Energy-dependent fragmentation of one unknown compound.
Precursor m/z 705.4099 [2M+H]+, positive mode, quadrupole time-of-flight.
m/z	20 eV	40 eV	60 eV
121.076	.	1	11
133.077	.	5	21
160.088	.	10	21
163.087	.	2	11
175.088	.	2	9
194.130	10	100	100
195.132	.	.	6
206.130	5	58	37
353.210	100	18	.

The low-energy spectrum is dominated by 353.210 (C19H25N6O+), the high-energy spectrum by 194.130 (C10H16N3O+).
Fragment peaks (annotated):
353.210 C19H25N6O+; 206.130 C11H16N3O+; 194.130 C10H16N3O+; 163.087 C9H11N2O+; 160.088 C9H10N3+; 133.077 C8H9N2+; 121.076 C7H9N2+
Elemental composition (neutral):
C19H24N6O
What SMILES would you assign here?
Cc1cc(C)c(C#N)c(NCC2CCC(=O)N(C)C2c2cnn(C)c2)n1
